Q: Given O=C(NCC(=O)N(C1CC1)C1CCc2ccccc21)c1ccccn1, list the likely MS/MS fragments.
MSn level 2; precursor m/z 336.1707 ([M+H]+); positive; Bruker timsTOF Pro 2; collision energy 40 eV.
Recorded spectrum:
mz_values: [78.0347,91.0552,106.0290,115.0549,117.0705,124.0399,135.0558,163.0510]
intensity_values: [0.13,0.06,0.31,0.09,0.58,0.03,1.00,0.06]
CCS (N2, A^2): 250.7
